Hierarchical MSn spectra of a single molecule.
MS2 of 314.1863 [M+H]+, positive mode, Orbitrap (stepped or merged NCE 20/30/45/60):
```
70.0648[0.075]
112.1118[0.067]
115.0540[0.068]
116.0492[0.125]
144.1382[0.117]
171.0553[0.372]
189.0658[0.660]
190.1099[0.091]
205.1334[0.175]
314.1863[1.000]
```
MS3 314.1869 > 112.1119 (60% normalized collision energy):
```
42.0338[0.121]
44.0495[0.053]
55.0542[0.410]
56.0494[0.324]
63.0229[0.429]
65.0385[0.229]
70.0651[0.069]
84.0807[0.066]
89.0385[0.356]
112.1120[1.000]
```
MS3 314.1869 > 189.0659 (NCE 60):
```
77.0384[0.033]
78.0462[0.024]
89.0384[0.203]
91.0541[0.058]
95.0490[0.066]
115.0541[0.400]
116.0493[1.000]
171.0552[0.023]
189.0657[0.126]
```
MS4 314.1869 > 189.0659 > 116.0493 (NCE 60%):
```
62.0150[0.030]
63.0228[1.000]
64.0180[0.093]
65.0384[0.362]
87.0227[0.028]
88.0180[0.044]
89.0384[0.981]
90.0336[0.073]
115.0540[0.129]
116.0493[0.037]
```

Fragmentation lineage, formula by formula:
C18H24N3O2+ -(C11H10N2O2)-> C7H14N+
C18H24N3O2+ -(C8H15N)-> C10H9N2O2+ -(C2H3NO2)-> C8H6N+
Formula	C18H23N3O2
Smiles	COCCC1CCN(C(=O)c2cc(-c3ccccc3)n[nH]2)CC1
Name	4-(2-METHOXYETHYL)-1-(3-PHENYL-1H-PYRAZOLE-5-CARBONYL)PIPERIDINE
